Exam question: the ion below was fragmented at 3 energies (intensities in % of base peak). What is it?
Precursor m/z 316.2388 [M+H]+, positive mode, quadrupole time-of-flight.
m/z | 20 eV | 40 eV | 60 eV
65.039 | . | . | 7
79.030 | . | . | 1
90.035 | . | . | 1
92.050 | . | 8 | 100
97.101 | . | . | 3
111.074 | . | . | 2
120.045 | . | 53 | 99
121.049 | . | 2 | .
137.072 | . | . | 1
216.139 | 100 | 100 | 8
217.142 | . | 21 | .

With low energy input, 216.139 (C14H18NO+) is the prominent product ion; with high energy input, 92.050 (C6H6N+) is.
1. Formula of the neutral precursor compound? C19H29N3O
2. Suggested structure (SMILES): CC1CCC(Nc2ccc(C(=O)N3CCN(C)CC3)cc2)CC1
3. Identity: N-(4-methylcyclohexyl)-4-(4-methylpiperazine-1-carbonyl)aniline
